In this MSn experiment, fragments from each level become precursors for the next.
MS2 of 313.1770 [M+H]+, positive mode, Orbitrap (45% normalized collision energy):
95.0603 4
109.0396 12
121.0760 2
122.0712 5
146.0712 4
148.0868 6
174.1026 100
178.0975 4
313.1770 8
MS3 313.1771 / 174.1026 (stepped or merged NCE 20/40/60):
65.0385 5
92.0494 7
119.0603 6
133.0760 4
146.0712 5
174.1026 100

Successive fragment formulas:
C16H21N6O+, minus C6H9N3O gives C10H12N3+
Formula: C16H20N6O
Name: N-(1-{5H,6H,7H-cyclopenta[c]pyridazin-3-yl}azetidin-3-yl)-N,1-dimethyl-1H-pyrazole-5-carboxamide
Smiles: CN(C(=O)c1ccnn1C)C1CN(c2cc3c(nn2)CCC3)C1
